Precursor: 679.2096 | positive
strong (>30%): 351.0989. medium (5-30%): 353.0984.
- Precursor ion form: [2M+Na]+
- What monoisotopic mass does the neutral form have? 328.1093
- What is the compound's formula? C14H20N2O5S
- Determine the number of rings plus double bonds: 6
- MS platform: Bruker timsTOF Pro 2
- Which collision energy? 40 eV
- Collision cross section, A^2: 244.1
